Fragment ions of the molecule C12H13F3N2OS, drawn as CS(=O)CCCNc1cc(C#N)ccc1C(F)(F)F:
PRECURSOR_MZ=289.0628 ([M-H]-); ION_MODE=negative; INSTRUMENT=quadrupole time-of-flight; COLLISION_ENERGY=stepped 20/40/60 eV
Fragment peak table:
HIGH [> 30 %]: [159.0362 [C9H4FN2-] 225.0652 [C11H8F3N2-] 289.0628 [C12H12F3N2OS-]]
MID [5–30 %]: [165.0459 172.0447 [C10H5FN2-] 185.0511 [C11H6FN2-] 198.0413]
